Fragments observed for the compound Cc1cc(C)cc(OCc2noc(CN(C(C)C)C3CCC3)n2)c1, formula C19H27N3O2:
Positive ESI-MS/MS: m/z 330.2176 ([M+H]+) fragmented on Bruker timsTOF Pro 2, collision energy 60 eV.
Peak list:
72.0815: 13 C4H10N+ | 77.0391: 10 C6H5+ | 79.0547: 7 C6H7+ | 82.0658: 5 C5H8N+ | 84.0815: 45 C5H10N+ | 91.0550: 5 C7H7+ | 103.0542: 4 C8H7+ | 105.0712: 8 C8H9+ | 121.0658: 3 C8H9O+ | 126.1287: 100 C8H16N+ | 145.0762: 4 C9H9N2+ | 146.0844: 4 C9H10N2+
